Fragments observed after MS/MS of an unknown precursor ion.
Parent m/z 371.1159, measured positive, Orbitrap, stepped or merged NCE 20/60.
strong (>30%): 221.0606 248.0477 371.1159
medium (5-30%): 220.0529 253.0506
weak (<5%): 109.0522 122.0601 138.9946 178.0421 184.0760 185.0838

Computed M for [M+H]+: 371.1159 - 1.0073 = 370.1086
Formula: C20H19ClN2O3, +0.5 ppm, RDBE 12 (one of 61 candidates at 5 ppm).
Key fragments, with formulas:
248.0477 C13H11ClNO2+, loss of C7H9NO
220.0529 C12H11ClNO+, loss of C8H9NO2
184.0760 C12H10NO+, loss of C8H10ClNO2
138.9946 C7H4ClO+, loss of C13H16N2O2
122.0601 C7H8NO+, loss of C13H12ClNO2
These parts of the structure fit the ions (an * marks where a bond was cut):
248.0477 *C(=O)c1ccc(NC2=C(C)C(=O)CC2)c(Cl)c1
220.0529 *c1ccc(NC2=C(C)C(=O)CC2)c(Cl)c1
184.0760 *c1ccc(NC2=C(C)C(=O)CC2)c(*)c1
138.9946 *C(=O)c1ccc(*)c(Cl)c1
Match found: C20H19ClN2O3 / COc1ccc(NC(=O)c2ccc(NC3=C(C)C(=O)CC3)c(Cl)c2)cc1
Compound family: Anilides
